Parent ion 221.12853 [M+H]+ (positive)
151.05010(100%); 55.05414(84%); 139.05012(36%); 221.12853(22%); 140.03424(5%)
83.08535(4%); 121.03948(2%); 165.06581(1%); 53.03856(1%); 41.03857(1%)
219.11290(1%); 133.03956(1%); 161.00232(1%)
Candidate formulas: C12H16N2O2 (+0.3 ppm), C7H17ClN6 (+4.2 ppm), C9H17FN2O3 (-4.8 ppm). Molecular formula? C12H16N2O2. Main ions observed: 151.05010 C7H7N2O2+, 139.05012 C6H7N2O2+, 55.05414 C4H7+. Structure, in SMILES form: c1cnc(N2CCCCC2C)cc1C(=O)O. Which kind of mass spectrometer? Orbitrap ID-X. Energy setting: NCE 45.
